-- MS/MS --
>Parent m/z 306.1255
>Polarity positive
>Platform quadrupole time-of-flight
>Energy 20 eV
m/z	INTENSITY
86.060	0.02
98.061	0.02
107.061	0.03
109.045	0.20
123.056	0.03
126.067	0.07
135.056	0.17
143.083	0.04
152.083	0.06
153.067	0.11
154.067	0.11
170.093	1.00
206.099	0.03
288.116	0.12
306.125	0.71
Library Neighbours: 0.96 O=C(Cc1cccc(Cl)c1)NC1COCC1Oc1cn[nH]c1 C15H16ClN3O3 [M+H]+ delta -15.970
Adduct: [M+H]+
Neutral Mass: 305.1176
Candidate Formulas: C15H16FN3O3 (+2.1 ppm), C10H20ClN7S (-2.4 ppm), C12H21Cl2N5 (+2.7 ppm), C14H21ClFNO3 (-3.9 ppm); 41 CHNOPSFCl formulas within 10 ppm
Formula: C15H16FN3O3
Precursor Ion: C15H17FN3O3+
Fragments: 288.116 C15H15FN3O2+, 154.067 C8H9FNO+, 143.083 C6H11N2O2+, 109.045 C7H6F+
Diagnostic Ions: 109.045 = fluorobenzyl
Smiles: O=C(Cc1ccccc1F)NC1COCC1Oc1cn[nH]c1
